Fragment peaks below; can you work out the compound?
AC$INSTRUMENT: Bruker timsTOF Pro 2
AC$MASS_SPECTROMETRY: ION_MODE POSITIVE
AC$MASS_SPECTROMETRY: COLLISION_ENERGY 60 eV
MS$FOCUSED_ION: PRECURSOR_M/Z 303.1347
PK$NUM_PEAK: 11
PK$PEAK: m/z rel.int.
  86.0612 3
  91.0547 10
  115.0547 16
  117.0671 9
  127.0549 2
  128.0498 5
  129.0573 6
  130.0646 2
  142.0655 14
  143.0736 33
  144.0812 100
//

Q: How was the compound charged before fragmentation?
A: [M+H]+
Q: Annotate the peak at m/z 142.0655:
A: C10H8N+
Q: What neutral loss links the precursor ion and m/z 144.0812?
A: C6H9NO4
Q: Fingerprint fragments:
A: 130.0646 = indolylmethyl (quinolinium)
Q: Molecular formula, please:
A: C16H18N2O4
Q: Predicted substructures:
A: carboxylic acid; amide; benzene ring; indole; morpholine
Q: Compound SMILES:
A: Cc1ccc2c(CC(=O)N3CCOC(C(=O)O)C3)c[nH]c2c1
